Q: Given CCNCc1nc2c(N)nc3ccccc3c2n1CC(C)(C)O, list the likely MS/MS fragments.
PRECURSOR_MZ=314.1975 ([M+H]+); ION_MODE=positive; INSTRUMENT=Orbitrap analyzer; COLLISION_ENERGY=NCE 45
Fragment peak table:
- tall: 251.1300
- medium: 185.0827	197.0826	236.1065	257.1405	269.1408
- short: 209.0830	210.0909
